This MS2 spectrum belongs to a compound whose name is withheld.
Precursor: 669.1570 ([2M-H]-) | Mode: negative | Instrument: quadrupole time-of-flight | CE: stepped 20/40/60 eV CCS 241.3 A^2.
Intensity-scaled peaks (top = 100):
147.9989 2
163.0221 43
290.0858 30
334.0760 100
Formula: C16H17NO5S
Groups: carboxylic acid; amide; methoxy; benzene ring; morpholine; thiophene
Smiles: COc1ccc2cc(C(=O)N3CCOCC3CC(=O)O)sc2c1
Name: 2-[4-(6-methoxy-1-benzothiophene-2-carbonyl)morpholin-3-yl]acetic acid
